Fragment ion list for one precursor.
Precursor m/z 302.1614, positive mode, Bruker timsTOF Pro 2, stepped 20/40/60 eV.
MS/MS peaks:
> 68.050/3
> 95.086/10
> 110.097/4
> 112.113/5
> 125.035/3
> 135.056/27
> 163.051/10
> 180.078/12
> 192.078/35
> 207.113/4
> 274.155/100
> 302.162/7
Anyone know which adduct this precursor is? [M+H]+
Neutral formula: C15H19N5O2
Resolved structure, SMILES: CC1(C2CCN(C(=O)c3cc(=O)[nH]c(C4CC4)n3)CC2)N=N1
